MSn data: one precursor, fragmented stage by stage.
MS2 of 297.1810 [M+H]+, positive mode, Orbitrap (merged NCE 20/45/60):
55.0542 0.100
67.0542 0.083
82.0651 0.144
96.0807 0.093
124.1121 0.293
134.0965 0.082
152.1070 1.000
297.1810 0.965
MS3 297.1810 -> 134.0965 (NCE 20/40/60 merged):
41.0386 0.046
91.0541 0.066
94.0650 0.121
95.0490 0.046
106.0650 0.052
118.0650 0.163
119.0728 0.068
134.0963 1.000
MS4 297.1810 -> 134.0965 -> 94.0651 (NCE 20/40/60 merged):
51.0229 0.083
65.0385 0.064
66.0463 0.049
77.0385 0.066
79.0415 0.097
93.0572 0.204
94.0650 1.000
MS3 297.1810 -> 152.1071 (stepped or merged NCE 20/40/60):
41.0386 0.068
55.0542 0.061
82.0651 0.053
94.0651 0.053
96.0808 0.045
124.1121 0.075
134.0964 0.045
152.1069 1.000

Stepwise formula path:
C15H25N2O4+ -(C6H13NO4)-> C9H12N+ -(C3H4)-> C6H8N+
C15H25N2O4+ -(C6H11NO3)-> C9H14NO+
Elemental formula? C15H24N2O4. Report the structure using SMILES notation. COC(=O)C1CC(O)CN1C(=O)C1CCN(C2CC2)CC1.
